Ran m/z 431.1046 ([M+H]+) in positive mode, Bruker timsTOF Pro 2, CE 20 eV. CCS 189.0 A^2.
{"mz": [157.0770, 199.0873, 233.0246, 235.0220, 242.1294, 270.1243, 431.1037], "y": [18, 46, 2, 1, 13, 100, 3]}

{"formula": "C21H20Cl2N4O2", "smiles": "CN(CC(=O)Nc1c(Cl)cccc1Cl)C(=O)CCc1cnn(-c2ccccc2)c1", "name": "N-{[(2,6-dichlorophenyl)carbamoyl]methyl}-N-methyl-3-(1-phenyl-1H-pyrazol-4-yl)propanamide"}
